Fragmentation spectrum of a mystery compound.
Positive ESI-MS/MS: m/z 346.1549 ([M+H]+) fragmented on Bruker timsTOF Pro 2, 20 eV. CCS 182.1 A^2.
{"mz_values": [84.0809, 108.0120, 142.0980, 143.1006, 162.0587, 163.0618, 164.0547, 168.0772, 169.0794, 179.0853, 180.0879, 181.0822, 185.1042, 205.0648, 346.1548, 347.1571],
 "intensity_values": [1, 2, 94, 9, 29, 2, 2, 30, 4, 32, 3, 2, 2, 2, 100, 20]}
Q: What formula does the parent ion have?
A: C13H24N5O4S+
Q: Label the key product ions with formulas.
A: 179.0853 C6H15N2O2S+, 168.0772 C7H10N3O2+, 142.0980 C6H12N3O+
Q: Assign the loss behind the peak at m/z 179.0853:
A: C7H9N3O2
Q: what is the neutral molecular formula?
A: C13H23N5O4S
Q: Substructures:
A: methoxy, sulfonamide, urea, piperidine, pyrazole
Q: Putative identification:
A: 1-(1-methanesulfonylpiperidin-4-yl)-3-[1-(2-methoxyethyl)-1H-pyrazol-4-yl]urea
Q: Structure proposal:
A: COCCn1cc(NC(=O)NC2CCN(S(C)(=O)=O)CC2)cn1
